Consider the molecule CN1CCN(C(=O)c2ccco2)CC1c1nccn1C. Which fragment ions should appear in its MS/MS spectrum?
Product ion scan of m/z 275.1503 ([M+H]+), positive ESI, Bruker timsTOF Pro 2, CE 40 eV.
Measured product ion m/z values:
ProductMz	relative abundance	Ion
83.0607	38	C4H7N2+
95.0133	35	C5H3O2+
97.0768	34	C5H9N2+
98.0845	100	C5H10N2+
164.0940	3	C9H12N2O+
193.0973	24	C10H13N2O2+
Collision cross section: 157.5
